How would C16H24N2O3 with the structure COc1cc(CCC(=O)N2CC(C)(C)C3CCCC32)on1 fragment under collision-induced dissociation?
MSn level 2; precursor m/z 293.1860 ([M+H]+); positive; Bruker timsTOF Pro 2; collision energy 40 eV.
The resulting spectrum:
126.0551;100 154.0503;73 112.0393;44 109.1013;43 81.0695;39 94.0287;29 122.0236;25 98.0601;17
123.1171;15 136.0391;14 140.1435;13 67.0539;9 84.0439;8 109.0650;7 95.0856;6 110.0235;6
96.0443;5 79.0538;5 293.1852;5 138.1274;4
CCS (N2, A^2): 169.7
